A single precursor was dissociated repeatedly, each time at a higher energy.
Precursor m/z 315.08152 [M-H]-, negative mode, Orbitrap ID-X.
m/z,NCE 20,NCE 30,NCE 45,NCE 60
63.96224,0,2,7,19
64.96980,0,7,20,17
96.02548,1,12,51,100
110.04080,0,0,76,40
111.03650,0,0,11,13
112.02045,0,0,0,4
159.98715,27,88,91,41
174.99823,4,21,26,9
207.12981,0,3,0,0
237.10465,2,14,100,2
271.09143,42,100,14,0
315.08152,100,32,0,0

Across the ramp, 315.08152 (C13H16FN2O4S-) is the base peak at the low end and 96.02548 (C5H3FN-) at the high end.
FORMULA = C13H17FN2O4S
SMILES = CCC1(C(=O)O)CCN(S(=O)(=O)c2cncc(F)c2)CC1
